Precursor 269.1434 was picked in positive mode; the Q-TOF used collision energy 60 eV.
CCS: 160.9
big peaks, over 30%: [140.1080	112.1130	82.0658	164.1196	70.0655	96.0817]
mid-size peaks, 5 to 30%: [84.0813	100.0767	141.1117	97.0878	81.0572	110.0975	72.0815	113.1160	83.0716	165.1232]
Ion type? [M+H]+
Which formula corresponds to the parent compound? C12H20N4OS
Any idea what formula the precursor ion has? C12H21N4OS+
What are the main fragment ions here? 140.1080 C8H14NO+; 112.1130 C7H14N+; 96.0817 C6H10N+; 82.0658 C5H8N+; 70.0655 C4H8N+
Which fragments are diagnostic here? 84.0813 = tetrahydropyridinium (piperidine type)
Putative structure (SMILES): CCc1nsc(NCC(C)N2CCCCC2=O)n1
Compound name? 1-{1-[(3-ethyl-1,2,4-thiadiazol-5-yl)amino]propan-2-yl}piperidin-2-one
